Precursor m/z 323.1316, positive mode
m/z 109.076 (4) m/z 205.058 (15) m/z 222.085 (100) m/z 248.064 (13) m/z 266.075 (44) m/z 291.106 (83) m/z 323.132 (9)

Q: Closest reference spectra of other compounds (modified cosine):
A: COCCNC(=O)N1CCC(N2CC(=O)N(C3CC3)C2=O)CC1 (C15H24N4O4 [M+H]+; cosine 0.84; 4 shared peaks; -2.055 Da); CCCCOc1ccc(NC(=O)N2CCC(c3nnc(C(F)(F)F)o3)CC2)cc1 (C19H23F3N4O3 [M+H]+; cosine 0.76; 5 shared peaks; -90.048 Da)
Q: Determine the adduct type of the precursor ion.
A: [M+H]+
Q: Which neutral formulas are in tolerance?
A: C16H20FN2O2P (-1.0 ppm), C14H23FO5S (-2.2 ppm), C12H17F3N4O3 (-3.0 ppm), C19H24Cl2 (-3.7 ppm), C11H23N4O3PS (+4.6 ppm); 25 CHNOPSFCl formulas within 5 ppm
Q: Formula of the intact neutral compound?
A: C12H17F3N4O3
Q: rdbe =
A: 5
Q: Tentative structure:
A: COCCNC(=O)N1CCC(c2nnc(C(F)(F)F)o2)CC1
Q: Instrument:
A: Orbitrap ID-X
Q: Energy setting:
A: 30% (normalized)
